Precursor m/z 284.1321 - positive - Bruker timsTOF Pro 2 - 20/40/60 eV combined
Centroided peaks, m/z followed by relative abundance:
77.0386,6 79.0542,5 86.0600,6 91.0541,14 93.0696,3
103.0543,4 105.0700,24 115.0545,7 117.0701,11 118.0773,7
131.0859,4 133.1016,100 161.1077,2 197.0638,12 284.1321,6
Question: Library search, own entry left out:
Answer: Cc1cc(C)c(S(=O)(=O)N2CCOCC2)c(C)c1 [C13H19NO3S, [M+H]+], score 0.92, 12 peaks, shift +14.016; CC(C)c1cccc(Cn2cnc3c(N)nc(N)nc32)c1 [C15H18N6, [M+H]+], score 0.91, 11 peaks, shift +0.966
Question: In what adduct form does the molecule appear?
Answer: [M+H]+
Question: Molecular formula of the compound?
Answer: C14H21NO3S
Question: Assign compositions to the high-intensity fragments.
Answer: 197.0638 C10H13O2S+; 133.1016 C10H13+; 117.0701 C9H9+
Question: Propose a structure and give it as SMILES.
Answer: c1(C)c(C)cc(S(=O)(=O)N2CCOCC2)c(C)c1C
Question: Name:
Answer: 4-(2,3,4,5-tetramethylbenzenesulfonyl)morpholine
